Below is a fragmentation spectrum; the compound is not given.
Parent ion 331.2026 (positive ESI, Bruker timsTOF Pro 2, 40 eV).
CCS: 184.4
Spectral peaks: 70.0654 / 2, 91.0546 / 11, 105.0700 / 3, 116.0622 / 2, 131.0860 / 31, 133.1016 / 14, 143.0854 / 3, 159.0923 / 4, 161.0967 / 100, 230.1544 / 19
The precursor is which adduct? [M+H]+
Which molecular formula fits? C19H26N2O3
Exam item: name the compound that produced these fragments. N,N-dimethyl-1-[2-(5,6,7,8-tetrahydronaphthalen-2-yloxy)acetyl]pyrrolidine-2-carboxamide
Molecular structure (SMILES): CN(C)C(=O)C1CCCN1C(=O)COc1ccc2c(c1)CCCC2
